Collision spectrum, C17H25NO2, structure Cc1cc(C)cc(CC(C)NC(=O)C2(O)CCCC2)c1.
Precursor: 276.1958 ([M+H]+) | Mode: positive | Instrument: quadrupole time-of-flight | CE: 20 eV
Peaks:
strong (>30%): 119.086 147.117
medium (5-30%): 112.076 164.144 190.123 258.186 276.196
